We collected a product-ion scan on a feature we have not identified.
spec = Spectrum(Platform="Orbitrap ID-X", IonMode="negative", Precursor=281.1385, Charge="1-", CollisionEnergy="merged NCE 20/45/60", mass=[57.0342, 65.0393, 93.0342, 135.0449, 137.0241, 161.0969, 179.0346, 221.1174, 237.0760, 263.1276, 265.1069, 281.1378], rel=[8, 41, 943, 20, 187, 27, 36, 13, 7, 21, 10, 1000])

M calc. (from [M-H]-): 281.1385 + 1.0073 = 282.1458 Da
Formula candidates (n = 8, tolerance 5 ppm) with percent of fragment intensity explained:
C16H23FOS +1.5 ppm, 78%
C13H24F2O2S -2.6 ppm, 25%
C15H22O5 -3.4 ppm, 98%
Checked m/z 137.0241 again - fits C7H5O3- under C15H22O5, nothing fits under C16H23FOS.
Scoring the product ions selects C15H22O5 (mass error -3.4 ppm, RDBE 5).
Which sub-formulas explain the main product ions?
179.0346 C9H7O4-, loss of C6H14O
137.0241 C7H5O3-, loss of C8H16O2
93.0342 C6H5O-, loss of C9H16O4
65.0393 C5H5-, loss of C10H16O5
Matched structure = Hydroxysydonic acid, C15H22O5, CC(C)(O)CCCC(C)(O)c1ccc(C(=O)O)cc1O
Biosynthetic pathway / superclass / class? Terpenoids / Sesquiterpenoids
Natural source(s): Aspergillus sydowii
